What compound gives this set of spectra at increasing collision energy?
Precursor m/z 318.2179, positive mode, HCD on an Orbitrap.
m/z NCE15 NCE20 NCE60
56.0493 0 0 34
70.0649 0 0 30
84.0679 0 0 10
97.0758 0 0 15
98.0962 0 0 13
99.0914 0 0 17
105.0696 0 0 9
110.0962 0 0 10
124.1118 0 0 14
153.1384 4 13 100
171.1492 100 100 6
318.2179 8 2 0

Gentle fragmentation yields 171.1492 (C9H19N2O+) as the main ion, while stronger fragmentation makes 153.1384 (C9H17N2+) the main ion.
State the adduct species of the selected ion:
[M+H]+
Best-fit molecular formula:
C18H27N3O2
Structure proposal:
O=C(NCCc1ccccc1)N1CCN(CC(O)C2CC2)CC1
